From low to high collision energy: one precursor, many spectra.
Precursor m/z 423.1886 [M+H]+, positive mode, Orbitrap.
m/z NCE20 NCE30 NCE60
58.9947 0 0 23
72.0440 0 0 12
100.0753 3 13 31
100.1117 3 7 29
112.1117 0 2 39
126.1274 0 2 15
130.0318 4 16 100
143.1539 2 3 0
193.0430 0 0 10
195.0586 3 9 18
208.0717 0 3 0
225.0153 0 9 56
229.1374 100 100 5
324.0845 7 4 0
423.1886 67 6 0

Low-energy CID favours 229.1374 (C11H21N2OS+), whereas high-energy CID favours 130.0318 (C5H8NOS+).
1. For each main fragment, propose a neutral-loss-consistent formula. 229.1374 C11H21N2OS+; 225.0153 C9H9N2OS2+; 195.0586 C9H11N2OS+; 130.0318 C5H8NOS+; 126.1274 C8H16N+; 112.1117 C7H14N+; 100.1117 C6H14N+; 100.0753 C5H10NO+
2. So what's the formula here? C20H30N4O2S2
3. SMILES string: Cc1sc2nc(CSC(C)C(=O)NCCN3CCCC(C)C3)[nH]c(=O)c2c1C
